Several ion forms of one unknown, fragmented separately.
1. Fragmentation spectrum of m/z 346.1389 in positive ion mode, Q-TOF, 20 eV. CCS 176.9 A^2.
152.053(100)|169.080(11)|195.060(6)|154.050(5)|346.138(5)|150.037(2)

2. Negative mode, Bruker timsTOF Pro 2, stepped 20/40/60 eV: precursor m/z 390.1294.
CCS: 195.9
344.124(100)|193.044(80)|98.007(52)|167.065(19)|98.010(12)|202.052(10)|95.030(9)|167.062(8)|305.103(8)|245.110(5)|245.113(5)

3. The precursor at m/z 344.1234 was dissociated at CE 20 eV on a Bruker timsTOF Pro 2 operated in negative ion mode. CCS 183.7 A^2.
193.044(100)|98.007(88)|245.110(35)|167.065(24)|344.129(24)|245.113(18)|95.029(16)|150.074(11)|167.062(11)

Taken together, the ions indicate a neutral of 345.1316 from 346.1389 as [M+H]+; 345.1312 from 390.1294 as [M+HCOO]-; 345.1307 from 344.1234 as [M-H]-.
1. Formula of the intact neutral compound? C18H20FN3OS
2. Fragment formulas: from the [M-H]- precursor, 245.110 C14H14FN2O-, 193.044 C9H9N2OS-, 167.065 C8H11N2S-, 98.007 C4H4NS-
3. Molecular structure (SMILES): Cc1csc(C(NC(=O)NC2(c3cccc(F)c3)CC2)C2CC2)n1
